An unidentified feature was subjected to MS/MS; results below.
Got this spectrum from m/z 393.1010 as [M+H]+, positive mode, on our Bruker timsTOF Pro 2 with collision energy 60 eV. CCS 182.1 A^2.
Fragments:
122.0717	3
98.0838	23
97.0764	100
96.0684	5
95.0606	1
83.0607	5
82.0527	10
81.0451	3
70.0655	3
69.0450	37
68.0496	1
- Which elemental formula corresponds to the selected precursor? C15H17F4N4O2S+
- Loss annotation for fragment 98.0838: C10H7F4N2O2S
- what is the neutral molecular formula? C15H16F4N4O2S
- RDBE: 8
- Identify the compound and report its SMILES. CN1CCN(S(=O)(=O)c2ccc(F)c(C(F)(F)F)c2)CC1c1ncc[nH]1
